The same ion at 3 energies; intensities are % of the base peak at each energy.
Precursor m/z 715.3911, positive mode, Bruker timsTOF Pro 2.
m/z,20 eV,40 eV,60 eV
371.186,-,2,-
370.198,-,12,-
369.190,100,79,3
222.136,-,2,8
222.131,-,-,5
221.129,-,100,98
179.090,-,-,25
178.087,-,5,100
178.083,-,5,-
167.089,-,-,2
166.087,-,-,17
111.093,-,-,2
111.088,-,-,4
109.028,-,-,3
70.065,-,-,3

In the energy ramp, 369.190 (C18H26N4NaO3+) starts as the base peak and 178.087 (C10H12NO2+) ends as it.
How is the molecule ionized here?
[2M+Na]+
What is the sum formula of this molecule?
C18H26N4O3
Any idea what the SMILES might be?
Cc1ccoc1C(=O)N1CCCN(Cc2noc(C(C)(C)C)n2)CC1
